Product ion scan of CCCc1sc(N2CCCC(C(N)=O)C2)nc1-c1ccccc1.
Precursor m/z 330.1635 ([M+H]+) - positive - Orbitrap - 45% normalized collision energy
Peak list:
strong [30-100%]	313.137, 237.102, 220.079, 94.064
medium [5-30%]	330.162, 285.142, 194.096, 133.063
